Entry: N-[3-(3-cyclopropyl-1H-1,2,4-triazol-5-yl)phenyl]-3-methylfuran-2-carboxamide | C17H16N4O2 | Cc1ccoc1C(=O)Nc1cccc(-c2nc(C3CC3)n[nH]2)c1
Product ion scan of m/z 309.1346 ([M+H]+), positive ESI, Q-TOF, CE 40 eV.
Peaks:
83.0500 ... 3% = C5H7O+
109.0292 ... 100% = C6H5O2+
184.0879 ... 27% = C11H10N3+
199.0988 ... 19% = C11H11N4+
202.0983 ... 3%
227.0925 ... 25% = C12H11N4O+
291.1250 ... 4% = C17H15N4O+
309.1355 ... 15% = C17H17N4O2+
